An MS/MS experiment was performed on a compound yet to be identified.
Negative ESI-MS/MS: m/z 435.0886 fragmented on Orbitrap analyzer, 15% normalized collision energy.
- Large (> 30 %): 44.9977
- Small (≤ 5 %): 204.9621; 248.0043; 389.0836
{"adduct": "[M+HCOO]-", "neutral_mass": "390.0913", "formula": "C17H21Cl2FN2O3", "smiles": "O=C(NC1CCC(O)CC1)N1CCOC(c2cc(F)c(Cl)cc2Cl)C1"}
